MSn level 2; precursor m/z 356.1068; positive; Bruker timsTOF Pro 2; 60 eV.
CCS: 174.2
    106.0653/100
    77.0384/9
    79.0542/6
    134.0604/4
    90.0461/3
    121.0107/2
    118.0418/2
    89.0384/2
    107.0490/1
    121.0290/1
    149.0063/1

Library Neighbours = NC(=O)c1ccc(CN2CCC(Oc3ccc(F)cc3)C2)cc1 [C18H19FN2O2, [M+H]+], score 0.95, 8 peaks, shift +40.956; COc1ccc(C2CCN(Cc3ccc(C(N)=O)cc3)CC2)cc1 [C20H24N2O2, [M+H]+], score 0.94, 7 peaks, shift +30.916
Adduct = [M+H]+
Neutral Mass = 355.0991
Candidate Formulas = C18H17N3O3S (+1.3 ppm), C15H16ClF2N5O (-4.6 ppm), C10H15F6N3O4 (+8.0 ppm), C13H15F2N7OS (-8.9 ppm); 93 CHNOPSFCl formulas within 10 ppm
Formula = C18H17N3O3S
Precursor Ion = C18H18N3O3S+
Groups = amide; thioether; benzene ring
Smiles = CCOc1ccccc1-c1nnc(SCc2ccc(C(N)=O)cc2)o1
